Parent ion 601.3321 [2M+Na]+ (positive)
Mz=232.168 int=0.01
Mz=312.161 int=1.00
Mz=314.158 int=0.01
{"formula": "C14H27NO3S", "precursor_ion": "C28H54N2NaO6S2+", "fragments": "312.161 C14H27NNaO3S+", "smiles": "CC(C)(C)C1CCCN(C(=O)CCS(C)(=O)=O)CC1", "instrument": "Bruker timsTOF Pro 2", "collision_energy": "60 eV", "ccs": "242.5"}
